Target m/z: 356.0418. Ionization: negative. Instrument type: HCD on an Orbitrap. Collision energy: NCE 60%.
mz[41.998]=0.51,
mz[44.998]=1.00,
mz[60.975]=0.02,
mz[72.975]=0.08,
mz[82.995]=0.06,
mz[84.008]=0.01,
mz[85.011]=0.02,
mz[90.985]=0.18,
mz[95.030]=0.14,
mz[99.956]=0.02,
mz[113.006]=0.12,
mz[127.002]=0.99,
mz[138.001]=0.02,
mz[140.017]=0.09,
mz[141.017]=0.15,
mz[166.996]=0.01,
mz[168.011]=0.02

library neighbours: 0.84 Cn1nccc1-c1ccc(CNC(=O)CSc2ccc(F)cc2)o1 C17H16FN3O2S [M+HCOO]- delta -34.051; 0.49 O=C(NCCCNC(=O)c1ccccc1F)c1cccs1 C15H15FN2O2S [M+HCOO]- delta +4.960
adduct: [M+HCOO]-
neutral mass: 311.0450
candidate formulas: C8H11ClFN5O5 (+1.0 ppm), C6H13ClF3N5O2S (+1.7 ppm), C16H9NO6 (+2.0 ppm), C14H14FNO2S2 (-4.5 ppm); 30 CHNOPSFCl formulas within 5 ppm
formula: C14H14FNO2S2
diagnostic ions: 41.998 = cyanate
smiles: O=C(CSc1ccc(F)cc1)NCC(O)c1ccsc1
